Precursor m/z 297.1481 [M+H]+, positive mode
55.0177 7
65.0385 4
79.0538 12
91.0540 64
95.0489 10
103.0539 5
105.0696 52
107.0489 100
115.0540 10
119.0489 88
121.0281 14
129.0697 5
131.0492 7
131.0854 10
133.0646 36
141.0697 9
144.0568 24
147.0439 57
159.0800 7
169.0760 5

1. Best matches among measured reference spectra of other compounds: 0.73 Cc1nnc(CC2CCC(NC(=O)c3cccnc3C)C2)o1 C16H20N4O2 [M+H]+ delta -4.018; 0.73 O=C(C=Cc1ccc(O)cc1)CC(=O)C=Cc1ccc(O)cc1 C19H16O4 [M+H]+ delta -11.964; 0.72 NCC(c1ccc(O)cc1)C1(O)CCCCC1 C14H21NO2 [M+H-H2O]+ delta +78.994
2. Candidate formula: C19H20O3
3. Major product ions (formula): 147.0439 C9H7O2+; 144.0568 C10H8O+; 133.0646 C9H9O+; 119.0489 C8H7O+; 107.0489 C7H7O+; 105.0696 C8H9+; 91.0540 C7H7+; 79.0538 C6H7+
4. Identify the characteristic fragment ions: 147.0439 = coumaroyl acylium; 107.0489 = hydroxybenzyl; 91.0540 = benzyl/tropylium
5. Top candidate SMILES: O=C(C=Cc1ccc(O)cc1)CCCCc1ccc(O)cc1
6. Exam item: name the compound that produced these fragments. 1,7-Bis(4-hydroxyphenyl)hept-1-en-3-one
7. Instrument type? Orbitrap ID-X
8. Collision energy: NCE 60%
